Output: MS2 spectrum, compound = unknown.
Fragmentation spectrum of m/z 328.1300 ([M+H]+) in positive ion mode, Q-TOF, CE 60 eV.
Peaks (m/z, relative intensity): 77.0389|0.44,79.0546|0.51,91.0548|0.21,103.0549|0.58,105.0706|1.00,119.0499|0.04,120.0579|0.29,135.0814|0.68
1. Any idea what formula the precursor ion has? C17H18N3O4+
2. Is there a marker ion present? 91.0548 = benzyl/tropylium; 77.0389 = phenyl
3. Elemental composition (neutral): C17H17N3O4
4. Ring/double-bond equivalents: 11
5. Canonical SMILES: COc1ccc(C(C)C(=O)NCc2noc(-c3ccco3)n2)cc1
